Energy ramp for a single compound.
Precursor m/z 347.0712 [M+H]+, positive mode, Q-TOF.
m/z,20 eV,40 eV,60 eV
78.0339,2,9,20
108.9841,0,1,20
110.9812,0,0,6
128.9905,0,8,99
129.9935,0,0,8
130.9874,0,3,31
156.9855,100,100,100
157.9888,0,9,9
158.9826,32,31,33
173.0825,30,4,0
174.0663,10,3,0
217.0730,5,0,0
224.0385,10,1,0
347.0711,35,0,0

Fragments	174.0663 C9H8N3O+, 173.0825 C9H9N4+, 156.9855 C7H3ClFO+, 128.9905 C6H3ClF+, 108.9841 C6H2Cl+, 78.0339 C5H4N+
Formula	C16H12ClFN4O2
Smiles	O=C(NCCc1noc(-c2ccccn2)n1)c1ccc(Cl)cc1F
